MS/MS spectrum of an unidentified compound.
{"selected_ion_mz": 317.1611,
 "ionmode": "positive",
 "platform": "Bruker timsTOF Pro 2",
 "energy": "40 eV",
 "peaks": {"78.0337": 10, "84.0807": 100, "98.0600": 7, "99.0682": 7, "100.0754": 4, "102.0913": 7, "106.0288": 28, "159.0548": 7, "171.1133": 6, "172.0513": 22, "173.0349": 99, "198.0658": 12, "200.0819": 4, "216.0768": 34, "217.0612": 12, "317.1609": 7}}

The [M+H]+ assignment implies a neutral mass of 317.1611 - 1.0073 = 316.1538 Da.
We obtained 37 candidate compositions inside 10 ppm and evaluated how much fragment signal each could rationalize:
C16H20N4O3 +0.9 ppm, 100%
C9H20N10OS -1.3 ppm, 87%
C11H21ClN8O +3.6 ppm, 87%
C12H16N10O +9.4 ppm, 97%
The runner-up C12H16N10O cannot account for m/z 217.0612, which C16H20N4O3 explains as C11H9N2O3+.
With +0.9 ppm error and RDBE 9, C16H20N4O3 fits the fragments better than the alternatives.
My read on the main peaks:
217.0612 C11H9N2O3+, loss of C5H12N2
216.0768 C11H10N3O2+, loss of C5H11NO
198.0658 C11H8N3O+, loss of C5H13NO2
173.0349 C9H5N2O2+, loss of C7H16N2O
172.0513 C9H6N3O+, loss of C7H15NO2
106.0288 C6H4NO+, loss of C10H17N3O2
98.0600 C5H8NO+, loss of C11H13N3O2
84.0807 C5H10N+, loss of C11H11N3O3
78.0337 C5H4N+, loss of C11H17N3O3
Structural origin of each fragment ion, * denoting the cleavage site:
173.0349 *C(=O)c1cc(-c2ccncc2)on1
98.0600 *CC1CN(*)CCO1
84.0807 *CC(*)CN(C)C
78.0337 *c1ccncc1
The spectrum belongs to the C16H20N4O3 compound O=C(c1cc(-c2ccncc2)on1)N1CCOC(CN(C)C)C1.
Exact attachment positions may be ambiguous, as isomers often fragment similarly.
